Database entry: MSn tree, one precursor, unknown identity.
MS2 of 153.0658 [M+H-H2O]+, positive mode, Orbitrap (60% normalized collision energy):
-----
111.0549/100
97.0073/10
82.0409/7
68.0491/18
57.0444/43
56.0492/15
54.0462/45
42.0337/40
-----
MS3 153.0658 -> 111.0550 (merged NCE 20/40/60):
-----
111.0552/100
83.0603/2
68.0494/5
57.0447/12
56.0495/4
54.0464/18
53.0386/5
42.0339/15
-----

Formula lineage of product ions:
C7H9N2O2+ -(C2H2O)-> C5H7N2O+
Suggest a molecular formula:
C7H10N2O3
What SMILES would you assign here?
CC1=NNC(=O)C1CCC(=O)O
